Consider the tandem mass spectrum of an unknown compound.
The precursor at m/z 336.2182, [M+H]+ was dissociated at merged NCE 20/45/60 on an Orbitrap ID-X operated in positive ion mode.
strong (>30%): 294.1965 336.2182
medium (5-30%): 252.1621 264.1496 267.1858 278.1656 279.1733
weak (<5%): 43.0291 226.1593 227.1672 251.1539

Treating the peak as [M+H]+ leaves a neutral of 336.2182 - 1.0073 = 335.2109 Da.
The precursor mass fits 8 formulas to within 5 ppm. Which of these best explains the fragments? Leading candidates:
C20H25N5 -0.2 ppm, 100%
C12H26F5N5 +0.3 ppm, 11%
C12H29N7O2S +1.7 ppm, 70%
C17H26FN5O -3.6 ppm, 20%
C19H29NO4 +3.8 ppm, 1%
Selected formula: C20H25N5 (error -0.2 ppm, RDBE 11).
Proposed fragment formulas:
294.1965 C19H24N3+, loss of CH2N2
279.1733 C18H21N3+, loss of C2H5N2
278.1656 C18H20N3+, loss of C2H6N2
267.1858 C18H23N2+, loss of C2H3N3
252.1621 C17H20N2+, loss of C3H6N3
Here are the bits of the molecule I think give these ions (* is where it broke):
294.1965 *N=C(*)c1cc(C(C)(C)C)cc(-c2cc(C(C)(C)C)ccn2)n1
267.1858 *c1cc(C(C)(C)C)cc(-c2cc(C(C)(C)C)ccn2)n1
Structure: CC(C)(C)c1ccnc(-c2cc(C(C)(C)C)cc(C(N)=NC#N)n2)c1 (C20H25N5).
Exact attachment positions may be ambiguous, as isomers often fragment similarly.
